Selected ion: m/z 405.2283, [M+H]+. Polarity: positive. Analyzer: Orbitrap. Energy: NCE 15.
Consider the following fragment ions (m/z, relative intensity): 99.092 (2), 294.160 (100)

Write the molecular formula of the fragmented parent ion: C24H29N4O2+
Can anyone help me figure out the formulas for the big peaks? 294.160 C18H20N3O+
What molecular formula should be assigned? C24H28N4O2
Output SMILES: c1cc(-c2ccccc2)cc2nc(CN3CCN(C(=O)NC4CCCC4)CC3)oc12
